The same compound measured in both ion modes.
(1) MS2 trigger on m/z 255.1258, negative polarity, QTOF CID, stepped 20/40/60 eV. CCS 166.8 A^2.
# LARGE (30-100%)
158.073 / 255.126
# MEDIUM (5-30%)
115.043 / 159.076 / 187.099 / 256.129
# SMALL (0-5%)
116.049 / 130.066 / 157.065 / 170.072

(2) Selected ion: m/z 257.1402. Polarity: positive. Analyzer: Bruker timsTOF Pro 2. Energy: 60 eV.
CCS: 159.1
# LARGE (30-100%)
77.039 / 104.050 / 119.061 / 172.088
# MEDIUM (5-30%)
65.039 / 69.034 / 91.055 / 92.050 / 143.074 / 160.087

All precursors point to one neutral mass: 256.1331 from 255.1258 as [M-H]-, 256.1329 from 257.1402 as [M+H]+.
Formula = C14H16N4O
Fragments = from the [M+H]+ precursor, 172.088 C10H10N3+; 160.087 C9H10N3+; 92.050 C6H6N+; 77.039 C6H5+; 69.034 C4H5O+
Name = N-[2-(3-phenyl-1H-1,2,4-triazol-5-yl)ethyl]cyclopropanecarboxamide
Smiles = O=C(NCCc1nc(-c2ccccc2)n[nH]1)C1CC1
